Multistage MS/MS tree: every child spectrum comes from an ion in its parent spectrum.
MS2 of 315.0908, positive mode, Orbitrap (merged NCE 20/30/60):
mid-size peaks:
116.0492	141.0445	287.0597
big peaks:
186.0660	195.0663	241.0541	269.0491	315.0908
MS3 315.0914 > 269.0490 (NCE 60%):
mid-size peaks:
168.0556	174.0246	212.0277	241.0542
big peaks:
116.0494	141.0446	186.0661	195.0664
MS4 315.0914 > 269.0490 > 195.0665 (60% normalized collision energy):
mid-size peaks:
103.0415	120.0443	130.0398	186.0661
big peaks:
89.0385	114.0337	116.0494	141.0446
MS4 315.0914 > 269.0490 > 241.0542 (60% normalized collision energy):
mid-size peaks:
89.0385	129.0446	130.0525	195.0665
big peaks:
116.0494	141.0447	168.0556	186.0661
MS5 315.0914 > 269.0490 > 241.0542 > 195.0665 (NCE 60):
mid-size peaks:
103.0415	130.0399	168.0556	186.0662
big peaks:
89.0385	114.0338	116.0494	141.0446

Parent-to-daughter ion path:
C15H15N4O2S+ -(C2H6O)-> C13H9N4OS+ -(C2H2OS)-> C11H7N4+
C15H15N4O2S+ -(C2H6O)-> C13H9N4OS+ -(CO)-> C12H9N4S+ -(CH2S)-> C11H7N4+
1. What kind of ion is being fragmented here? [M+H]+
2. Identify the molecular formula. C15H14N4O2S
3. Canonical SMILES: CCOC(=O)CSc1ncnc2c1cnn2-c1ccccc1
